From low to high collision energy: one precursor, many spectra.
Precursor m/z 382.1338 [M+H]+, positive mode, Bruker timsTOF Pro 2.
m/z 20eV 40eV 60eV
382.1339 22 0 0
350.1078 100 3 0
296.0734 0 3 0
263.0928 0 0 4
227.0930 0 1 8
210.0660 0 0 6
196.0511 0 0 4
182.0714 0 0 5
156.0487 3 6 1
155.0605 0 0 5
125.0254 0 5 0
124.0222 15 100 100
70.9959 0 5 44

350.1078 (C18H16N5OS+) dominates at low energy and 124.0222 (C6H6NS+) at high energy.
- Interpreted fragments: 350.1078 C18H16N5OS+; 124.0222 C6H6NS+
- Molecular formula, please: C19H19N5O2S
- Suggested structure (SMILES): COC(C)c1nc(Cn2cnc3c(cnn3-c3ccccc3C)c2=O)cs1
